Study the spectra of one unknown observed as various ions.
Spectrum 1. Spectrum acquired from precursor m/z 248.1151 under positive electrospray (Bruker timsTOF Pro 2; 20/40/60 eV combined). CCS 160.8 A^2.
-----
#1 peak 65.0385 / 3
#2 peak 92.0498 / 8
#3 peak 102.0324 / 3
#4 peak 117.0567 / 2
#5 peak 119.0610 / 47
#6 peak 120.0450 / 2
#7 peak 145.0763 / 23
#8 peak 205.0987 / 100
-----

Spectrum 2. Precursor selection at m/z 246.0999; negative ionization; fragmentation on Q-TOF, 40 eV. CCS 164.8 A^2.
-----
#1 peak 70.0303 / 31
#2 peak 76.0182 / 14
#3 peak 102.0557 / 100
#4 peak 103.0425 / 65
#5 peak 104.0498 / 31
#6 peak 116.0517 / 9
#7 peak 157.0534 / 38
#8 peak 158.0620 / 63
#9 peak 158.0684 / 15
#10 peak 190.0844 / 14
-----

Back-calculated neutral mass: 247.1078 from 248.1151 as [M+H]+, 247.1072 from 246.0999 as [M-H]-.
{"formula": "C11H13N5O2", "fragments": "from the [M+H]+ precursor, 92.0498 C6H6N+", "smiles": "COC(C)C(=O)Nc1ccc(-c2nnn[nH]2)cc1"}
